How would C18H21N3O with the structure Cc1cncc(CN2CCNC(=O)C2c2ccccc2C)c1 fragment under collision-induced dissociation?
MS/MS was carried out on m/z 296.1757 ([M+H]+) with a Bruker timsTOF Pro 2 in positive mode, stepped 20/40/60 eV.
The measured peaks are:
77.0388	7
79.0544	7
92.0496	2
93.0576	11
106.0654	23
107.0729	16
108.0810	100
135.0919	3
176.1182	3
189.1023	3
204.1133	6
296.1762	21
Ion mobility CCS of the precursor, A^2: 167.9
